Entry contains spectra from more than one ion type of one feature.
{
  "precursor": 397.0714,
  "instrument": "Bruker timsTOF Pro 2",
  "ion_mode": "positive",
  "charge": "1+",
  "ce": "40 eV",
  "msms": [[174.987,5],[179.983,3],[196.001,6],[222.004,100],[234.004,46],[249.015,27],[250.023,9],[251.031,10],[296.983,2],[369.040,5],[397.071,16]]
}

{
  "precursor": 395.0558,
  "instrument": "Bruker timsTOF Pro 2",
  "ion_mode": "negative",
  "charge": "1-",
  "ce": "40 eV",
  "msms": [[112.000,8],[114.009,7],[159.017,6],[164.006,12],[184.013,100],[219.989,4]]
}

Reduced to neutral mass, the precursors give 396.0641 from 397.0714 as [M+H]+; 396.0631 from 395.0558 as [M-H]-.
{"formula": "C14H16ClF3N4O2S", "fragments": "from the [M-H]- precursor, 219.989 C7H2ClF3N3-; 184.013 C7HF3N3-", "smiles": "O=S(=O)(CCC1CCC1)NCc1nnc2c(Cl)cc(C(F)(F)F)cn12"}
